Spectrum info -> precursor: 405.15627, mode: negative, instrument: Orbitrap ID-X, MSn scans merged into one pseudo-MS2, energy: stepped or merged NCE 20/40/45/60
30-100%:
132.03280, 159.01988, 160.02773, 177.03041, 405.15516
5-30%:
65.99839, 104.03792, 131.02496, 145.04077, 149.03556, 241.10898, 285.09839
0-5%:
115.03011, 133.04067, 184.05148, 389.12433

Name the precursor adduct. [M-H]-. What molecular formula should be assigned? C22H22N4O4. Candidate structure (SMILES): COc1ccnc2[nH]cc(C(=O)C(=O)N3CCN(C(=O)c4ccccc4)CC3C)c12.
